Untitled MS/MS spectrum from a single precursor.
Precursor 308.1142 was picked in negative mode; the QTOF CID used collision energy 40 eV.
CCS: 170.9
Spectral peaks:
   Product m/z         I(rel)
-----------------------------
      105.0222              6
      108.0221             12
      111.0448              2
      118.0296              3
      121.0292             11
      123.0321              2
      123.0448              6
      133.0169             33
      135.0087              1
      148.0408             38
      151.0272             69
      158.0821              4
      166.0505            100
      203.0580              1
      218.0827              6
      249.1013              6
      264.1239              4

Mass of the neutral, [M-H]- basis: 308.1142 + 1.0073 = 309.1215 Da
Formula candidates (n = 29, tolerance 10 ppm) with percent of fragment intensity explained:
C15H19NO6 +0.8 ppm, 100%
C16H15N5O2 -3.6 ppm, 98%
C13H16FN5O3 -7.3 ppm, 99%
C14H20N3O3P -8.9 ppm, 99%
C11H15N7O4 +9.5 ppm, 97%
best_formula=C15H19NO6 ppm_error=+0.8 rdbe=7
Annotated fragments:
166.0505 C8H8NO3-, loss of C7H10O3
151.0272 C7H5NO3-, loss of C8H13O3
148.0408 C8H6NO2-, loss of C7H12O4
133.0169 C7H3NO2-, loss of C8H15O4
108.0221 C6H4O2-, loss of C9H14NO4
Interpreted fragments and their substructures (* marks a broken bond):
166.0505 *NC(=O)c1ccc(OC)cc1O
151.0272 *NC(=O)c1ccc(O*)cc1O
148.0408 *NC(=O)c1ccc(OC)cc1*
133.0169 *NC(=O)c1ccc(*)cc1O
So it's COc1ccc(C(=O)NC2(CC(=O)O)CCOCC2)c(O)c1, which fits C15H19NO6.
